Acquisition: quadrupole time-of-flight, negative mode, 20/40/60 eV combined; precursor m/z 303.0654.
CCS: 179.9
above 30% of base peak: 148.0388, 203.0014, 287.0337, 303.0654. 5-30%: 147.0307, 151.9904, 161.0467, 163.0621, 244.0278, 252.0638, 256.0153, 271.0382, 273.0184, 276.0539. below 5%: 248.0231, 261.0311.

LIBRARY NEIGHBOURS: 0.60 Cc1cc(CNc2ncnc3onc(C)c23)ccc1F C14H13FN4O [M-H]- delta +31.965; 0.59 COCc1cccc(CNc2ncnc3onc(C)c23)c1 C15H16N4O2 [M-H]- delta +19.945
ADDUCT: [M-H]-
CANDIDATE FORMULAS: C14H13ClN4O2 (-0.1 ppm), C10H22FO3PS2 (-1.7 ppm), C8H18Cl2N4O4 (+7.1 ppm), C8H15ClF2N4O4 (-7.6 ppm), C14H18ClFO2S (+8.8 ppm); 68 CHNOPSFCl formulas within 10 ppm
FORMULA: C14H13ClN4O2
RDBE: 10
GROUPS: methoxy, benzene ring, pyrimidine, aryl chloride
SMILES: O(C)c1ccc(Cl)cc1CNc1ncnc2onc(C)c12
